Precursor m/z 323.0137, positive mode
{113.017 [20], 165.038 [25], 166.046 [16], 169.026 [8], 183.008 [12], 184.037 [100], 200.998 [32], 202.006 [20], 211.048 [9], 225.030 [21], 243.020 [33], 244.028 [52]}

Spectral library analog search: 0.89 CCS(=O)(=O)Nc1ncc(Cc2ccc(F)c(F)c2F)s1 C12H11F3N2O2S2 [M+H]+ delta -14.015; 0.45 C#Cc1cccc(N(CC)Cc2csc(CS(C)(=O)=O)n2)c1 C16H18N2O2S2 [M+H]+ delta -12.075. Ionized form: [M+H]+. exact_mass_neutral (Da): 322.0058. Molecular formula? C11H9F3N2O2S2. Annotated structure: CS(=O)(=O)Nc1ncc(Cc2ccc(F)c(F)c2F)s1. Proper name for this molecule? N-{5-[(2,3,4-trifluorophenyl)methyl]-1,3-thiazol-2-yl}methanesulfonamide. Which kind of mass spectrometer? Bruker timsTOF Pro 2. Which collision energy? 40 eV. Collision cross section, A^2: 168.2.
